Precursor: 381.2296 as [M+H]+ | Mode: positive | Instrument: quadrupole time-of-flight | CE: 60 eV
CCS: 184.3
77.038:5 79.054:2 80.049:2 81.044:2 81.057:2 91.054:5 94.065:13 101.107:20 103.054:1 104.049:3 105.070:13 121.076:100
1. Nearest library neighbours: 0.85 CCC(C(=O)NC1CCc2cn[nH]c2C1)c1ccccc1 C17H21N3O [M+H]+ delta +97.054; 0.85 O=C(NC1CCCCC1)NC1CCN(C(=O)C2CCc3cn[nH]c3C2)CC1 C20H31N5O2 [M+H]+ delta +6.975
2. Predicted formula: C22H28N4O2
3. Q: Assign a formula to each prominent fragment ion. 121.076 C7H9N2+, 105.070 C8H9+, 101.107 C5H13N2+, 94.065 C6H8N+, 91.054 C7H7+
4. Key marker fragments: 91.054 = benzyl/tropylium, 77.038 = phenyl
5. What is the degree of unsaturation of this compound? 11
6. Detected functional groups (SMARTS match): amide, benzene ring, pyrazole
7. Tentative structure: O=C(CCc1ccccc1)N1CCCN(C(=O)C2CCCc3[nH]ncc32)CC1
